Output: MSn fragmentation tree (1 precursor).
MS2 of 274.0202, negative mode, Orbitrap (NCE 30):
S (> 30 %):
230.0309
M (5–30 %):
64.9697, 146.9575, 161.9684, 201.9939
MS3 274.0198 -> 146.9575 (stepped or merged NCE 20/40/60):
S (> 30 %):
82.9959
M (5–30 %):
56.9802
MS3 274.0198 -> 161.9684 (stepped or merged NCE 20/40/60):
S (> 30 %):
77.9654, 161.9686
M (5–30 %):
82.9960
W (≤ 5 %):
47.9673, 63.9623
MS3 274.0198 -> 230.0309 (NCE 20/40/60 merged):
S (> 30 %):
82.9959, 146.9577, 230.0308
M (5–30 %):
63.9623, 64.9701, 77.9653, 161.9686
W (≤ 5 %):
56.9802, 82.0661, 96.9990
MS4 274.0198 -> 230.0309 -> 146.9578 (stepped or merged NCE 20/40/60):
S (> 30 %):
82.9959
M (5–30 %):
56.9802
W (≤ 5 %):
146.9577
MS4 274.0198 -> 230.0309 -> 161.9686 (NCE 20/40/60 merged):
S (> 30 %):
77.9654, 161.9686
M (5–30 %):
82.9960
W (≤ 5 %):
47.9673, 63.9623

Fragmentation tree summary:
C10H12NO4S2- -(C6H9NO2)-> C4H3O2S2-
C10H12NO4S2- -(C6H8O2)-> C4H4NO2S2-
C10H12NO4S2- -(CO2)-> C9H12NO2S2- -(C5H9N)-> C4H3O2S2-
C10H12NO4S2- -(CO2)-> C9H12NO2S2- -(C5H8)-> C4H4NO2S2-
Adduct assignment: [M-H]-. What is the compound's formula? C10H13NO4S2. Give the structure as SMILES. O=C(O)C1CCCN(S(=O)(=O)c2cccs2)C1.
